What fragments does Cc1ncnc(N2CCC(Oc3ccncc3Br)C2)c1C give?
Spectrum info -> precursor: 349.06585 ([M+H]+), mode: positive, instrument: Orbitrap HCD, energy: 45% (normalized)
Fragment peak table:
176.11815 = 999 (C10H14N3+), 136.08663 = 611 (C7H10N3+), 148.08663 = 141 (C8H10N3+), 173.95481 = 50 (C5H5BrNO+), 349.06669 = 43 (C15H18BrN4O+), 70.06476 = 35 (C4H8N+), 159.09151 = 30 (C10H11N2+), 161.09436 = 20 (C9H11N3+)
